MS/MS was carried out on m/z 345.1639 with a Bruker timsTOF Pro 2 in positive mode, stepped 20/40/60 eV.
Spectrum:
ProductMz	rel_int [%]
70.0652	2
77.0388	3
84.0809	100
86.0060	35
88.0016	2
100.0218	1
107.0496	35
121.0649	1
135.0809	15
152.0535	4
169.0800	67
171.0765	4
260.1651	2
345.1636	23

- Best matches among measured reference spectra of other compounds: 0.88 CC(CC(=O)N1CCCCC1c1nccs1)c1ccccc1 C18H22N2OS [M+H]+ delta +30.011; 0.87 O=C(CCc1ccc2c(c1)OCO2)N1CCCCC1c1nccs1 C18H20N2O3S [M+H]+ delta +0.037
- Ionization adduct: [M+H]+
- What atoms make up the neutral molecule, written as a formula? C19H24N2O2S
- What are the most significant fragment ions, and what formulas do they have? 169.0800 C8H13N2S+; 86.0060 C3H4NS+; 84.0809 C5H10N+
- SMILES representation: c1csc(C2CCCCN2C(=O)CCc2ccc(OCC)cc2)n1
